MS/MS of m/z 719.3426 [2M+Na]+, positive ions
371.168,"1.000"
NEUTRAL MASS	348.1773
FORMULA	C15H23F3N4O2
INSTRUMENT	Bruker timsTOF Pro 2
COLLISION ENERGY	stepped 20/40/60 eV
CCS	239.7
